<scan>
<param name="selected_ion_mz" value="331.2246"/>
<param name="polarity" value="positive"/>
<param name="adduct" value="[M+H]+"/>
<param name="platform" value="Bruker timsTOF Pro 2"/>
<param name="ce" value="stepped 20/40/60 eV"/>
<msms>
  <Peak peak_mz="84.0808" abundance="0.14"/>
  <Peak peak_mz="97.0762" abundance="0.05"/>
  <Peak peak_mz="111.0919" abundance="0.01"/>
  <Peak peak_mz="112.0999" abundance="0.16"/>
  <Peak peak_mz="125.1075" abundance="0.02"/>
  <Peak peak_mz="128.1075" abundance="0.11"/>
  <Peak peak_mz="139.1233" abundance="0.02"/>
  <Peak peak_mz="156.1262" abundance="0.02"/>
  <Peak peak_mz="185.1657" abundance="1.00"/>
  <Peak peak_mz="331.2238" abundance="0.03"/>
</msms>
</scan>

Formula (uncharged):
C17H26N6O
Q: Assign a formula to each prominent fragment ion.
185.1657 C10H21N2O+; 112.0999 C6H12N2+; 84.0808 C5H10N+
Write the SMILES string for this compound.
CCC(CO)N1CCN(C(C)c2nnnn2-c2ccccc2)CC1
